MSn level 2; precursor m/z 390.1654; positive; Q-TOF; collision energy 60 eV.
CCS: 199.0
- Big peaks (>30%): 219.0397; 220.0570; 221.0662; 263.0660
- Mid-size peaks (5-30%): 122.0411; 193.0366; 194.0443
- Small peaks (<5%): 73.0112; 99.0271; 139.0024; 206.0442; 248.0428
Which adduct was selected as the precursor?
[M+H]+
Formula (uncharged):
C20H24FN3O2S
Notes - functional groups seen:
urea; benzene ring; morpholine; thiazole; aryl fluoride
SMILES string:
Cc1nc(-c2ccc(F)cc2)sc1C(C)NC(=O)N1CCOC2(CCC2)C1
